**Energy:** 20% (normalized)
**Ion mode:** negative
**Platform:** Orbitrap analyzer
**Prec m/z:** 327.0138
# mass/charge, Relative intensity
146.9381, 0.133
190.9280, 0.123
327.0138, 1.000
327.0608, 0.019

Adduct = [M-H]-
Formula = C16H13BrN2O
